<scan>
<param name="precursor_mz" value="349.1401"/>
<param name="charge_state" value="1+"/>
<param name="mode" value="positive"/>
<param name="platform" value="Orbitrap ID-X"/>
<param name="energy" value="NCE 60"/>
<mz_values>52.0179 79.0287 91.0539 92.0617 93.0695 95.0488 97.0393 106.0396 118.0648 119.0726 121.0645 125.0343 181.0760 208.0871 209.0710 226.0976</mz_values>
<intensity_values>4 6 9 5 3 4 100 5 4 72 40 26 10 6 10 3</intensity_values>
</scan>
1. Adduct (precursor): [M+H]+
2. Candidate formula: C18H16N6O2
3. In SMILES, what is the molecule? O=C(NCc1cccc(CNC(=O)c2cnccn2)c1)c1cnccn1
4. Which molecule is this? N-(3-{[(2-pyrazinylcarbonyl)amino]methyl}benzyl)-2-pyrazinecarboxamide
